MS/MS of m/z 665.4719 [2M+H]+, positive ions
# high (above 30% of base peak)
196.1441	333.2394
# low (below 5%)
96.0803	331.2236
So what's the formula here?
C17H28N6O
Rings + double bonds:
7
In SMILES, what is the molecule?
O=C1CNCCN1C1CCCN(Cc2nnc3n2CCCCC3)C1
MS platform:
Bruker timsTOF Pro 2
Collision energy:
stepped 20/40/60 eV
CCS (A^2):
251.4
